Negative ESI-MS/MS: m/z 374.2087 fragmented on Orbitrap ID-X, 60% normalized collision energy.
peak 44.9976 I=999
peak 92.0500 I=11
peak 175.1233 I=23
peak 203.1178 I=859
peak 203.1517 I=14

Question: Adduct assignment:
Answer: [M+HCOO]-
Question: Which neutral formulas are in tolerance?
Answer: C19H27N3O2 (+0.5 ppm), C12H27N9S (-1.6 ppm), C14H30F3N3S (-2.3 ppm), C14H28ClN7 (+3.1 ppm), C14H27F4N3O (+4.5 ppm); 11 CHNOPSFCl formulas within 5 ppm
Question: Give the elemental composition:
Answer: C19H27N3O2
Question: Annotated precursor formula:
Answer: C20H28N3O4-
Question: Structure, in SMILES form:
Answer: O=C(Nc1cccc(C(=O)N2CCCCC2)c1)NC1CCCCC1
